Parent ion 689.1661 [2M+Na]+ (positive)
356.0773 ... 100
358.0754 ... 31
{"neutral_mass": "333.0880", "formula": "C16H16ClN3O3", "fragments": "356.0773 C16H16ClN3NaO3+", "instrument": "Bruker timsTOF Pro 2", "collision_energy": "20 eV", "ccs": "245.8"}
